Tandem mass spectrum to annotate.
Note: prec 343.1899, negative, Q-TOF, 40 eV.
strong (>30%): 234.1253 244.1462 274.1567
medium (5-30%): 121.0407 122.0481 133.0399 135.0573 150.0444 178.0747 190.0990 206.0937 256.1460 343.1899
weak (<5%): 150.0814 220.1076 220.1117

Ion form [M-H]-; neutral M computed as 343.1899 + 1.0073 = 344.1972.
Of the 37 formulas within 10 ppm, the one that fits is C17H24N6O2 (+3.2 ppm, RDBE 9).
Taking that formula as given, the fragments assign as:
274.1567 C15H20N3O2-, loss of C2H3N3
244.1462 C14H18N3O-, loss of C3H5N3O
234.1253 C12H16N3O2-, loss of C5H7N3
206.0937 C10H12N3O2-, loss of C7H11N3
135.0573 C7H7N2O-, loss of C10H16N4O
133.0399 C7H5N2O-, loss of C10H18N4O
121.0407 C6H5N2O-, loss of C11H18N4O
So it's O=C(c1c[nH]nc1C1CCOCC1)N1CCCC(Cn2ccnn2)C1, which fits C17H24N6O2.
